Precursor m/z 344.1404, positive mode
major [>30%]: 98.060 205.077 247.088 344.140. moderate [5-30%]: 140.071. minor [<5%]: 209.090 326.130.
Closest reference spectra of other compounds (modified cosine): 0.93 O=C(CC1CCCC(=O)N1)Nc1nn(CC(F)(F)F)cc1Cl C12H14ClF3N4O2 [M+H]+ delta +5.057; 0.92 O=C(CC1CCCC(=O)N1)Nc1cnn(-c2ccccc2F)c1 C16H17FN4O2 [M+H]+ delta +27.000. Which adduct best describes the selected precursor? [M+H]+. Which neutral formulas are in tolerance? C18H18FN3O3 (-0.3 ppm), C12H24Cl2FN5O (-3.1 ppm), C15H19F2N3O4 (-3.6 ppm), C14H27Cl2NO4 (+4.1 ppm); 32 CHNOPSFCl formulas within 5 ppm. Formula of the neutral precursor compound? C18H18FN3O3. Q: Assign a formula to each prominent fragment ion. 247.088 C13H12FN2O2+, 205.077 C11H10FN2O+, 140.071 C7H10NO2+, 98.060 C5H8NO+. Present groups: amide; lactam; benzene ring; pyridine; aryl fluoride. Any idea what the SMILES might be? C(=O)(CC1CCCC(=O)N1)Nc1ccc(Oc2ccccc2F)nc1. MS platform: Orbitrap ID-X. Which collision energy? 20% (normalized).
